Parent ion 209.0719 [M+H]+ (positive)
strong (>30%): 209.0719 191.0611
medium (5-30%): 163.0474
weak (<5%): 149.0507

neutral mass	208.0648
candidate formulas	C10H9FN2O2 (-0.9 ppm), C12H13ClO (-4.2 ppm), C13H8N2O (+4.6 ppm); 5 CHNOPSFCl formulas within 5 ppm
formula	C10H9FN2O2
rdbe	7
smiles	O=C(O)CCc1nc2c(F)cccc2[nH]1
instrument	Orbitrap ID-X
collision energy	NCE 20%
